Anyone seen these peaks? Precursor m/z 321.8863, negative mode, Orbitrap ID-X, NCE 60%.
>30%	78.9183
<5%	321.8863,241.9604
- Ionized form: [M-H]-
- Molecular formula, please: C12H7Br2N
- Informative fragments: 78.9183 = bromide
- SMILES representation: Brc1ccc2[nH]c3ccc(Br)cc3c2c1
- So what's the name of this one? 3,6-Dibromocarbazole
- Where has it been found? Kyrtuthrix maculans
